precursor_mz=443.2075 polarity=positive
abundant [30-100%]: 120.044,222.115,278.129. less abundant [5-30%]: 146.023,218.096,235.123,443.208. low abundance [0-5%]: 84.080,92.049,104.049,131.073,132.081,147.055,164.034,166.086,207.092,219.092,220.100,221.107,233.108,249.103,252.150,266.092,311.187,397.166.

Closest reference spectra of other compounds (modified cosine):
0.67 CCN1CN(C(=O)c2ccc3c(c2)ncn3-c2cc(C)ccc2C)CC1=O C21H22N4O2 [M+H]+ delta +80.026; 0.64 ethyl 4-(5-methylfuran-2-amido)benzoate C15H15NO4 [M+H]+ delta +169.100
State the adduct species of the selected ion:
[M+H]+
Formula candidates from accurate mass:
C20H33F3O5S (+0.3 ppm), C26H26N4O3 (-0.6 ppm), C17H28FN8O3P (-0.9 ppm), C13H30F4N6O4S (+3.8 ppm); 79 CHNOPSFCl formulas within 5 ppm
Anyone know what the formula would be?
C26H26N4O3
Which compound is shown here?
ETHYL 2-({[2-(1-METHYL-1H-INDOL-3-YL)-2-(PYRIDIN-3-YL)ETHYL]CARBAMOYL}AMINO)BENZOATE
Propose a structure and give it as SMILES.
C(=O)(NCC(c1cccnc1)c1cn(C)c2ccccc12)Nc1ccccc1C(=O)OCC
Instrument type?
Orbitrap ID-X
Which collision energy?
merged NCE 20/30/60
